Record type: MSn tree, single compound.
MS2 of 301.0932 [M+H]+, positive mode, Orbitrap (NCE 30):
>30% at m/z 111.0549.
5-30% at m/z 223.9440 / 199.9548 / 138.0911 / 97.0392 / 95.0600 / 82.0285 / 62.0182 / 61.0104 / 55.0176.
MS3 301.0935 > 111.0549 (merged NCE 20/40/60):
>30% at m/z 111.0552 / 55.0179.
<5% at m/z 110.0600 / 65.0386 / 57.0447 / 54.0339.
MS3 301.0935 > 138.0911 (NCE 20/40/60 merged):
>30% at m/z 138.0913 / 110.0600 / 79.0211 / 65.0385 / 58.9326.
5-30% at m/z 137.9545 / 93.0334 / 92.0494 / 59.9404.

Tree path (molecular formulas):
C14H13N4O4+ -(C9H6N2O3)-> C5H7N2O+
Empirical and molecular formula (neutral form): C14H12N4O4
Proposed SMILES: o1nc(C)nc1C1CN(C(=O)c2cc(-c3ccco3)on2)C1
